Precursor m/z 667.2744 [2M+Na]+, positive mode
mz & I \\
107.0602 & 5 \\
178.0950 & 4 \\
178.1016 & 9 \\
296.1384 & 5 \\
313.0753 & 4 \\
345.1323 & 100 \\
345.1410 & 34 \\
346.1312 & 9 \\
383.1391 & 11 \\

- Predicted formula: C18H18N4O2
- Report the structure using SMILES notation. CCNC(=O)c1ccc(NCc2cc(-c3ccccc3)on2)nc1
- MS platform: Bruker timsTOF Pro 2
- Which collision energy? stepped 20/40/60 eV
- CCS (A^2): 255.2
